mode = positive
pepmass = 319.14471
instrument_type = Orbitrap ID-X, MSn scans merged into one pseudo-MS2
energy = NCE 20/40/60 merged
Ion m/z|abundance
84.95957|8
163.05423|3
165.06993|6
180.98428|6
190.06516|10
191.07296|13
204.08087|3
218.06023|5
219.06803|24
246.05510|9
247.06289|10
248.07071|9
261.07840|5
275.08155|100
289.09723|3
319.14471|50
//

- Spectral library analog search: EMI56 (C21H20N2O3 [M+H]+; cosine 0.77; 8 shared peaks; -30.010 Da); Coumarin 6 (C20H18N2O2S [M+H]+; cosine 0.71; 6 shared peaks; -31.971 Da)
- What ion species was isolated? [M+H]+
- Elemental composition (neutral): C20H18N2O2
- Does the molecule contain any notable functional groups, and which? aniline nitrogen, benzene ring
- Which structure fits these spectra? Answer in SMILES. CCN(CC)c1ccc2nc3c4ccccc4c(=O)cc-3oc2c1
- Any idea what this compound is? Nile red
